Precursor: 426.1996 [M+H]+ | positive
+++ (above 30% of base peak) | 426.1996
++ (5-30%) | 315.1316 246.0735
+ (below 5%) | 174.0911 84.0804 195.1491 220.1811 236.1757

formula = C21H26F3N3O3
rdbe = 9
groups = amide; lactam; tertiary amine; benzene ring; trifluoromethyl
name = 1-(CYCLOPROPYLMETHYL)-3-{4-[2-(TRIFLUOROMETHOXY)BENZOYL]-1,4-DIAZEPAN-1-YL}PYRROLIDIN-2-ONE
smiles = O=C(c1ccccc1OC(F)(F)F)N1CCCN(C2CCN(CC3CC3)C2=O)CC1
instrument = Orbitrap ID-X
collision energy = NCE 20%
